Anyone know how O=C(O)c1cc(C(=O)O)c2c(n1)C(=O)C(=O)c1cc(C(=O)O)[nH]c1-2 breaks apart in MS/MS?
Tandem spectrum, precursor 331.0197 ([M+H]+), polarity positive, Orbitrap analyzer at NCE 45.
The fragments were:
mz = np.array([213.0297, 214.0139, 223.0142, 232.0244, 241.0248, 259.0351, 267.0046, 285.0149])
intensity = np.array([11, 31, 65, 11, 100, 10, 7, 22])
